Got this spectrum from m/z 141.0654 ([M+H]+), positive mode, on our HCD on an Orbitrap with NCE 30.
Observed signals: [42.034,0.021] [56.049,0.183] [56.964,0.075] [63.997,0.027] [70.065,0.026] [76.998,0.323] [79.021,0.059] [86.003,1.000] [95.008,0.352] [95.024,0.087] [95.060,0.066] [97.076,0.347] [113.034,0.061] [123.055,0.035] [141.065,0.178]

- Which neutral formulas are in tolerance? C6H8N2O2 (-3.2 ppm)
- Assigned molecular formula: C6H8N2O2
